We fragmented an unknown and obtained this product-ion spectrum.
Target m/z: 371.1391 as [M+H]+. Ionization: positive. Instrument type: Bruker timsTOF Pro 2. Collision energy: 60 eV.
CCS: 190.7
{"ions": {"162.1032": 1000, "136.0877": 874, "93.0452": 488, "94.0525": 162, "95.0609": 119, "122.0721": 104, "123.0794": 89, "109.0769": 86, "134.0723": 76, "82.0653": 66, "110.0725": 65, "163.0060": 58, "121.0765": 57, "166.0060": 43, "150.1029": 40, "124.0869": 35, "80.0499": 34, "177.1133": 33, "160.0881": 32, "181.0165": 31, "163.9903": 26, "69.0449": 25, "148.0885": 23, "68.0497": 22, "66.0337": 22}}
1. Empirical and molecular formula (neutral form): C18H19ClN6O
2. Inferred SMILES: C1CN(c2ccnc(C)n2)CCN1Cc1nc2ccc(Cl)cc2c(=O)[nH]1
